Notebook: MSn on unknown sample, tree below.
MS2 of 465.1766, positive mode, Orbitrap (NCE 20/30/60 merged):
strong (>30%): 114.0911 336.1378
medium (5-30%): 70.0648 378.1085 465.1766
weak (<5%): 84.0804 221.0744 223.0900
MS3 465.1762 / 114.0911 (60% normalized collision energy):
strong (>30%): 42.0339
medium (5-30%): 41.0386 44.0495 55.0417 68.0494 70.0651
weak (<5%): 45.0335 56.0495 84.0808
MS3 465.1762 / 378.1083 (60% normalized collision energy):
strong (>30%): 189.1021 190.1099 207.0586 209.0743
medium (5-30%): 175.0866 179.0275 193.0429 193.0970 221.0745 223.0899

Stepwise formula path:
C22H27F2N4O3S+, minus C16H15F2N3O2S gives C6H12NO+
C22H27F2N4O3S+, minus C4H9NO gives C18H18F2N3O2S+
Ionized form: [M+H]+. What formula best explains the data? C22H26F2N4O3S. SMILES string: O=C(CSc1nc(=O)n(CCN2CCOCC2)c2c1CCCC2)Nc1ccc(F)c(F)c1.
